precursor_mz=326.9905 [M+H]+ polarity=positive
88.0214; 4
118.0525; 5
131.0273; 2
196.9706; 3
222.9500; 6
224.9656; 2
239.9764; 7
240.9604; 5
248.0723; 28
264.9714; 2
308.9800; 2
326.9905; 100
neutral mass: 325.9837
formula: C11H11BrN4OS
precursor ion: C11H12BrN4OS+
class: Organosulfur compounds > Thioethers > Aryl thioethers
smiles: c1(=O)nc(SCC)[nH]nc1-c1cc(Br)ccc1N
instrument: Orbitrap ID-X
collision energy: NCE 20
